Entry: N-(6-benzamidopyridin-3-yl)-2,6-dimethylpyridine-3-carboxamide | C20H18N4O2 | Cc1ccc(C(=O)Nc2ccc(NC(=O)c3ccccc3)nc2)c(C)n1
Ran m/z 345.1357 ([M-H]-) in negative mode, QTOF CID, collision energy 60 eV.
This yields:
	102.037|56 (C7H4N-)
	106.041|101 (C5H4N3-)
	106.065|310 (C7H8N-)
	107.049|539 (C7H7O-)
	107.056|73
	134.036|703 (C6H4N3O-)
	145.041|999
	160.015|486 (C7H2N3O2-)
	160.020|89
	198.067|62
	211.076|54
	238.061|81 (C13H8N3O2-)
